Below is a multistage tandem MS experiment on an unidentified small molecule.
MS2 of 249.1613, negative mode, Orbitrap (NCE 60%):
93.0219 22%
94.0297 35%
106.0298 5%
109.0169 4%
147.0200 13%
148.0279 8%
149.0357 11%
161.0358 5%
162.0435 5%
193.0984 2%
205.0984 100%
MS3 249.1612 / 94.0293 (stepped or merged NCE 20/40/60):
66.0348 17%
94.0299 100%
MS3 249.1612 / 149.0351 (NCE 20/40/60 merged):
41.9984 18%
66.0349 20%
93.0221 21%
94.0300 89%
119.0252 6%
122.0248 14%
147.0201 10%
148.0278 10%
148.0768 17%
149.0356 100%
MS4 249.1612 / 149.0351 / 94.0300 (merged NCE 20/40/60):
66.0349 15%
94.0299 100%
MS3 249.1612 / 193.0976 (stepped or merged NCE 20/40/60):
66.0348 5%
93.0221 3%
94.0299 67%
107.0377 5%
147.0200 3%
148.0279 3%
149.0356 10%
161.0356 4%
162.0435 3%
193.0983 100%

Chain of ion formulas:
C14H21N2O2-, minus C9H17NO gives C5H4NO-
C14H21N2O2-, minus C7H16 gives C7H5N2O2-, minus C2HNO gives C5H4NO-
C14H21N2O2-, minus C4H8 gives C10H13N2O2-
Adduct: [M-H]-
Formula: C14H22N2O2
Smiles: CC(C)CN(CC(C)C)C(=O)c1cncc(O)c1
